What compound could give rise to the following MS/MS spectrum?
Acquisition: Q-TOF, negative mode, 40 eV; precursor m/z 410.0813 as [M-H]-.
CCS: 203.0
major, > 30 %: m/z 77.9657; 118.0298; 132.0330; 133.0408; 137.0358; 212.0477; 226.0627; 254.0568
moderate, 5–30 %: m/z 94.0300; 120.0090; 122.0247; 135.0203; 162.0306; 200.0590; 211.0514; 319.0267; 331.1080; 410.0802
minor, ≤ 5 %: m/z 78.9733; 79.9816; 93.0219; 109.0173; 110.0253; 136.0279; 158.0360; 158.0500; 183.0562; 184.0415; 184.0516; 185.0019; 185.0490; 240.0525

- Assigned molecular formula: C20H17N3O5S
- What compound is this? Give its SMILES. c1(C)oc(S(N)(=O)=O)cc1-c1nc(-c2ccccc2OCc2ccccc2)no1
